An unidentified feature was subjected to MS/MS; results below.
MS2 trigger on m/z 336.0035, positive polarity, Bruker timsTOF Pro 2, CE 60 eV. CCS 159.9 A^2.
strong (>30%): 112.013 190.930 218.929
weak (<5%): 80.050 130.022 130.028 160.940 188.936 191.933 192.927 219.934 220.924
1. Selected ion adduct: [M+H]+
2. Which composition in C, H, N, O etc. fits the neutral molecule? C12H12BrF2NO3
3. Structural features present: amide, alcohol, benzene ring, piperidine, aryl fluoride, aryl bromide
4. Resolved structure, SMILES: O=C(c1cc(F)cc(Br)c1F)N1CC(O)CC(O)C1
